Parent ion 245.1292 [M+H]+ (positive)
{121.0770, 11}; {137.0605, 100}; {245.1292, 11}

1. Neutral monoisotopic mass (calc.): 244.1212
2. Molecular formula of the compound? C14H16N2O2
3. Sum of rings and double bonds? 8
4. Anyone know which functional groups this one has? phenol, methoxy, benzene ring, pyridine
5. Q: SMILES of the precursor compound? COc1ccc(CNc2ccc(C)cn2)cc1O
6. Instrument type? Bruker timsTOF Pro 2
7. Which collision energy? 20 eV
8. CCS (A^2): 156.7
